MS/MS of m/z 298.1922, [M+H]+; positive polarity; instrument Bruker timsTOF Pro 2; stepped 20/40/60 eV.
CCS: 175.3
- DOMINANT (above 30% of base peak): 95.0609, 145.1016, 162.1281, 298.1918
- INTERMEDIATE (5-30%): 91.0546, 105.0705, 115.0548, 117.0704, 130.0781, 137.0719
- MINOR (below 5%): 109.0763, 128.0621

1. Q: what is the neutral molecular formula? C18H23N3O
2. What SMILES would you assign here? CCC1c2ccccc2CCN1C(=O)CCc1cnn(C)c1
